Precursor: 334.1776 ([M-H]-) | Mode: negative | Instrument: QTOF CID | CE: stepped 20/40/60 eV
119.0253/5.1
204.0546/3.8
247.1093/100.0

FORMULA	C17H25N3O4
NEUTRAL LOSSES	C4H9NO (morpholine) to 247.1093
SMILES	CC(C)Oc1ccc(CNC(=O)CCC(=O)N2CCOCC2)cn1
NAME	4-(morpholin-4-yl)-4-oxo-N-{[6-(propan-2-yloxy)pyridin-3-yl]methyl}butanamide
